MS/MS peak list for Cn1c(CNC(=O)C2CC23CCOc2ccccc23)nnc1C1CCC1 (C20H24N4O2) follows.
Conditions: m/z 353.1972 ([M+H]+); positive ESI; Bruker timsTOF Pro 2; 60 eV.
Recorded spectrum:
mass_to_charge 91.055 | height 15
mass_to_charge 110.072 | height 77
mass_to_charge 115.055 | height 45
mass_to_charge 122.072 | height 100
mass_to_charge 129.071 | height 8
mass_to_charge 131.050 | height 19
mass_to_charge 131.086 | height 15
mass_to_charge 138.103 | height 15
mass_to_charge 139.099 | height 25
mass_to_charge 141.071 | height 42
mass_to_charge 144.058 | height 43
mass_to_charge 150.103 | height 28
mass_to_charge 159.081 | height 13
mass_to_charge 168.057 | height 7
mass_to_charge 169.066 | height 18
mass_to_charge 187.076 | height 9
